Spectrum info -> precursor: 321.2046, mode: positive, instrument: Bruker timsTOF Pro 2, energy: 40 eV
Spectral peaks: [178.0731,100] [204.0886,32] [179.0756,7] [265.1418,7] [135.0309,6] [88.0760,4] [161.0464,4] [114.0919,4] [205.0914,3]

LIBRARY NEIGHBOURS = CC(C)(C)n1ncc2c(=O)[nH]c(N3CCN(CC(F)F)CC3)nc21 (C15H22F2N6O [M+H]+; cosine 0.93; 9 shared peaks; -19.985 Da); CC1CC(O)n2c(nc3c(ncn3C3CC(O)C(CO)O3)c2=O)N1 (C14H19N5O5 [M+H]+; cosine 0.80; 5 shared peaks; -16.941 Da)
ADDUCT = [M+H]+
FORMULA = C15H24N6O2
FRAGMENTS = 265.1418 C11H17N6O2+, 204.0886 C9H10N5O+, 178.0731 C7H8N5O+
NEUTRAL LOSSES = C4H8 (butene) to 265.1418
GROUPS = alcohol, tertiary amine, piperazine, pyrazole, pyrimidine
SMILES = CC(C)(C)n1ncc2c(=O)[nH]c(N3CCN(CCO)CC3)nc21
